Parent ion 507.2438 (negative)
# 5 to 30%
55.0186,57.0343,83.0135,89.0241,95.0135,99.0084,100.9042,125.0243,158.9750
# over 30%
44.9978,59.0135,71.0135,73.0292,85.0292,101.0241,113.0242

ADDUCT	[M+HCOO]-
FORMULA	C22H38O10
PRECURSOR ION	C23H39O12-
FRAGMENTS	71.0135 C3H3O2-, 59.0135 C2H3O2-, 44.9978 CHO2-
DIAGNOSTIC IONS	113.0242 = hexuronic-acid or hexose ring fragment; 59.0135 = acetate or sugar cross-ring ion
GROUPS	alcohol, glycoside
SMILES	CC1=CCC(C(C)(C)OC2OC(COC3OC(C)C(O)C(O)C3O)C(O)C(O)C2O)CC1
INSTRUMENT	Orbitrap ID-X
COLLISION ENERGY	NCE 60%
